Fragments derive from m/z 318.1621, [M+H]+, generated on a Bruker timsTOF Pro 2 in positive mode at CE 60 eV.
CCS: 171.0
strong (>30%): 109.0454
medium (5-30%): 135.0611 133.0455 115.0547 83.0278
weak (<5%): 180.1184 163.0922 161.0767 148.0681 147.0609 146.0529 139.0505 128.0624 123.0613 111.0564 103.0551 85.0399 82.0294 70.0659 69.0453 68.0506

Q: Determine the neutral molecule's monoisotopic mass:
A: 317.1540
Q: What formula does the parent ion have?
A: C17H21FN3O2+
Q: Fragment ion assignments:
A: 148.0681 C10H9F+, 135.0611 C9H8F+, 133.0455 C9H6F+, 123.0613 C8H8F+, 115.0547 C9H7+, 109.0454 C7H6F+, 70.0659 C4H8N+, 69.0453 C3H5N2+
Q: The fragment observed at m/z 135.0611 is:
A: C9H8F+
Q: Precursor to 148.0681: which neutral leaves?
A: C7H12N3O2
Q: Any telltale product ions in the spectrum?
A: 109.0454 = fluorobenzyl, 70.0659 = pyrrolinium (proline/pyrrolidine immonium)
Q: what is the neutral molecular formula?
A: C17H20FN3O2
Q: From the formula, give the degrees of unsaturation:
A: 9
Q: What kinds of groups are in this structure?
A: amide, benzene ring, pyrrolidine, aryl fluoride
Q: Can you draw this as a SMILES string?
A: Cc1noc(CCC(=O)N2CCCC2Cc2cccc(F)c2)n1
